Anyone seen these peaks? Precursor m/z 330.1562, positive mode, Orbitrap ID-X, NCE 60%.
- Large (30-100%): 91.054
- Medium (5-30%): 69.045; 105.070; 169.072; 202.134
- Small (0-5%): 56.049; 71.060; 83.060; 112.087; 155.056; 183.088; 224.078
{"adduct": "[M+H]+", "formula": "C16H19N5O3", "smiles": "COc1nc(OC)nc(N2CCN(Cc3ccccc3)C(=O)C2)n1", "name": "1-benzyl-4-(4,6-dimethoxy-1,3,5-triazin-2-yl)piperazin-2-one"}
